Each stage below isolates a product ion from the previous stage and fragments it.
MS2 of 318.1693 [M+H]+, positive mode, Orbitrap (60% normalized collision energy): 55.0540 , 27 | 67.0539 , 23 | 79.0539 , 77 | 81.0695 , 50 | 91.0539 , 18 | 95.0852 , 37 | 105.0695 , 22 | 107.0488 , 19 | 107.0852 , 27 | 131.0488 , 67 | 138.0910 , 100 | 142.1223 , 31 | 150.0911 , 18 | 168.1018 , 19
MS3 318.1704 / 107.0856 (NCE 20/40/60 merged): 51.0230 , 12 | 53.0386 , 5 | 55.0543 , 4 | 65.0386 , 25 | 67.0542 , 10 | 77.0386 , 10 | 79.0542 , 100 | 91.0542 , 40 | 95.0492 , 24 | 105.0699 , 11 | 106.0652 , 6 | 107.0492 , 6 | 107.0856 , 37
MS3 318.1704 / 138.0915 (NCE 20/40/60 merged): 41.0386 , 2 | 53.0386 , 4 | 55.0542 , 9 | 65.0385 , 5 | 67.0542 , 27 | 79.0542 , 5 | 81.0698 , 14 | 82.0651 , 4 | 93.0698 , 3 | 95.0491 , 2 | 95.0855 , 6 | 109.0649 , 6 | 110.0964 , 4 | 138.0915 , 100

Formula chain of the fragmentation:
C18H24NO4+, minus C10H13NO4 gives C8H11+
C18H24NO4+, minus C10H12O3 gives C8H12NO+
- Elemental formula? C18H23NO4
- Structure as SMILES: O=C(O)C(CC(=O)N1CCC2(CCOCC2)C1)c1ccccc1
